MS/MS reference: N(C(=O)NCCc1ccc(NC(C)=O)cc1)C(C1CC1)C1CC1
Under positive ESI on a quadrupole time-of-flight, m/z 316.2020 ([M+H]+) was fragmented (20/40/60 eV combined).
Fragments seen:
dominant: m/z 95.086 [C7H11+] 205.097 [C11H13N2O2+]
intermediate: m/z 67.055 [C5H7+] 91.054 [C7H7+] 93.070 [C7H9+] 120.081 [C8H10N+] 162.092 [C10H12NO+]
minor: m/z 65.039 [C5H5+] 77.039 [C6H5+] 79.055 [C6H7+] 103.054 [C8H7+] 222.125 [C11H16N3O2+]
CCS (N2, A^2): 176.9
